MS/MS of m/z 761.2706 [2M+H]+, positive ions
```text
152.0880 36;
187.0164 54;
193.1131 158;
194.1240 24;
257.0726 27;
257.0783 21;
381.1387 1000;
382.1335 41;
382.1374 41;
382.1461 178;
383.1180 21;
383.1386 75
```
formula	C17H21FN4O3S
groups	aniline nitrogen, sulfonamide, benzene ring, piperazine, pyrazole, aryl fluoride
name	1-(2-fluorophenyl)-2-methyl-4-{5H,6H,7H-pyrazolo[3,2-b][1,3]oxazine-3-sulfonyl}piperazine
smiles	CC1CN(S(=O)(=O)c2cnn3c2OCCC3)CCN1c1ccccc1F
instrument	Bruker timsTOF Pro 2
collision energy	stepped 20/40/60 eV
ccs	267.0
